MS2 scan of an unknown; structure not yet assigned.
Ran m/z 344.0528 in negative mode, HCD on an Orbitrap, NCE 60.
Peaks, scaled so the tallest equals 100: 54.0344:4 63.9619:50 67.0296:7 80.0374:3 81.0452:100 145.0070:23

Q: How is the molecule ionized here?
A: [M-H]-
Q: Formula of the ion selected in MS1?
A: C13H12F2N3O4S-
Q: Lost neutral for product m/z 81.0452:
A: C9H7F2NO4S
Q: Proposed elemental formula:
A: C13H13F2N3O4S
Q: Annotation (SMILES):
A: CN(C(C(=O)O)c1c(F)cccc1F)S(=O)(=O)c1cn(C)cn1
